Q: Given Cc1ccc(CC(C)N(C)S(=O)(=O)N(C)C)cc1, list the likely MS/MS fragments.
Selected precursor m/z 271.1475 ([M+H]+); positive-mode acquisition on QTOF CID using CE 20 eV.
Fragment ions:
105.0708 100 C8H9+
133.1021 61 C10H13+
162.1286 12 C11H16N+
139.0545 8
271.1468 4 C13H23N2O2S+
108.0124 3 C2H6NO2S+
